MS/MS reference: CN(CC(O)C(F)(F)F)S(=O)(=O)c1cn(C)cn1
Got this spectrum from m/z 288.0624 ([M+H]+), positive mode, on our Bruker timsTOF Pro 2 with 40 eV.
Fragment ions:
**s (above 30% of base peak)** 145.007 [C4H5N2O2S+]
**m (5-30%)** 81.045 142.048 [C4H7F3NO+] 163.018 101.018 126.053 [C4H7F3N+]
**w (below 5%)** 97.040 129.012
CCS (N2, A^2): 152.0
